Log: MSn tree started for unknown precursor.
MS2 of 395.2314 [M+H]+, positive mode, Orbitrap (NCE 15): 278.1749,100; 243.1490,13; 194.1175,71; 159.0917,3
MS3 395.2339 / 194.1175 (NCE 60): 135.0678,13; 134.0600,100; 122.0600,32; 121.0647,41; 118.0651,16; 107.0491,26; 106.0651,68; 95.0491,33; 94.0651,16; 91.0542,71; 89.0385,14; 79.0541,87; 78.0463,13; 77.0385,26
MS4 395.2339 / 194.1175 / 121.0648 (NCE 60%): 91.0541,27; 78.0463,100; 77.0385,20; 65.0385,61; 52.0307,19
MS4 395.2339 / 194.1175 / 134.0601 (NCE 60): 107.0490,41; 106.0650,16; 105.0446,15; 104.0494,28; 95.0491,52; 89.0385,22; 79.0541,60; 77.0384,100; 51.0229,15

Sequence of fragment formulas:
C24H31N2O3+, minus C13H15NO gives C11H16NO2+, minus C3H7NO gives C8H9O+
C24H31N2O3+, minus C13H15NO gives C11H16NO2+, minus C3H8O gives C8H8NO+
Molecular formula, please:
C24H30N2O3
Proposed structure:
CCOc1ccc(C(CNC(=O)CC(C)C)c2c[nH]c3ccccc23)cc1OC
